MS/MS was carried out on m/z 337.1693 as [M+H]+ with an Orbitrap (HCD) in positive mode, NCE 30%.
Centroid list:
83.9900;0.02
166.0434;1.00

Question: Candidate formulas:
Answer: C16H24N4O2S (+0.1 ppm), C24H20N2 (-1.9 ppm), C11H25ClN8S (+2.6 ppm), C18H25ClN2O2 (+4.7 ppm); 20 CHNOPSFCl formulas within 5 ppm
Question: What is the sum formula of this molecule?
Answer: C16H24N4O2S
Question: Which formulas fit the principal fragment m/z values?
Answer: 166.0434 C7H8N3S+
Question: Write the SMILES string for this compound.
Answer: Cc1nn2c(CNC3CCOC4(CCOCC4)C3)c(C)nc2s1
